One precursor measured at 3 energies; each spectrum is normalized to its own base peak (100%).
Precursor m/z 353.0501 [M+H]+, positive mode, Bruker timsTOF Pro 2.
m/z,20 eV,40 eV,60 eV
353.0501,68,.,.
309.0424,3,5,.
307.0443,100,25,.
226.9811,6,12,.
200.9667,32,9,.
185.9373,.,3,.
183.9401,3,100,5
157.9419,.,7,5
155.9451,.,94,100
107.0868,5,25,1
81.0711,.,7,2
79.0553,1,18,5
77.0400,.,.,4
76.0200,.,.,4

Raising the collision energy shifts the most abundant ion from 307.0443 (C14H16BrN2O+) to 155.9451 (C5H3BrN+).
1. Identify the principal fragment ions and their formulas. 307.0443 C14H16BrN2O+, 200.9667 C6H6BrN2O+, 183.9401 C6H3BrNO+, 155.9451 C5H3BrN+, 107.0868 C8H11+, 79.0553 C6H7+
2. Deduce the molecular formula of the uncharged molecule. C15H17BrN2O3
3. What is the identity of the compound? 1-(5-bromopyridine-2-carbonyl)-octahydro-1H-indole-2-carboxylic acid
4. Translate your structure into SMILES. O=C(O)C1CC2CCCCC2N1C(=O)c1ccc(Br)cn1
